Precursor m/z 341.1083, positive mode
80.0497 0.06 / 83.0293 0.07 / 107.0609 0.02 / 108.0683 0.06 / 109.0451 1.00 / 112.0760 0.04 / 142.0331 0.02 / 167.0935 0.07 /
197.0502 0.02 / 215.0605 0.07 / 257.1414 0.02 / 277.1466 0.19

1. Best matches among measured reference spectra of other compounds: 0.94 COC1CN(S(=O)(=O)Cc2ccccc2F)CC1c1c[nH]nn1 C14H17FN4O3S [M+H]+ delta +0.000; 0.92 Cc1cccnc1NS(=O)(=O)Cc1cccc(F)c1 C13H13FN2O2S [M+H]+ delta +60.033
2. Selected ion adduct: [M+H]+
3. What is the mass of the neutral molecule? 340.1005
4. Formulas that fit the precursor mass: C13H24O6S2 (-1.2 ppm), C14H17FN4O3S (+1.4 ppm), C11H15F3N4O5 (+4.6 ppm); 91 CHNOPSFCl formulas within 10 ppm
5. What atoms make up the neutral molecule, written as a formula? C14H17FN4O3S
6. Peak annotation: 109.0451 C7H6F+, 108.0683 C6H8N2+, 80.0497 C5H6N+
7. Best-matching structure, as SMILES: COC1CN(S(=O)(=O)Cc2ccc(F)cc2)CC1c1c[nH]nn1
8. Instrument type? Bruker timsTOF Pro 2
9. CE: stepped 20/40/60 eV
10. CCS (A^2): 175.5
